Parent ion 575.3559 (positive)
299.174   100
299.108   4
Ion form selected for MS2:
[2M+Na]+
MolecularFormula:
C16H24N2O2
For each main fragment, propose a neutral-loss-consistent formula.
299.174 C16H24N2NaO2+
Instrument:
Bruker timsTOF Pro 2
Which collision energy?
20/40/60 eV combined
CCS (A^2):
239.3
